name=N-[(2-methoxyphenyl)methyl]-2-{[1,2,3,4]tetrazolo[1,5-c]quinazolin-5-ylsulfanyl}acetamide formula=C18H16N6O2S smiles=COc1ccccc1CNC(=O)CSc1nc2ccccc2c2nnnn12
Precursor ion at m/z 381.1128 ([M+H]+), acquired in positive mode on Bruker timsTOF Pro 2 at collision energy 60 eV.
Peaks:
# intense (>30%)
91.0544 [C7H7+]
# moderate (5-30%)
121.0649 [C8H9O+], 161.0174
# faint (<5%)
65.0388 [C5H5+], 77.0385 [C6H5+], 93.0705 [C7H9+], 134.0064, 144.0557, 150.0252
Collision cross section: 191.3
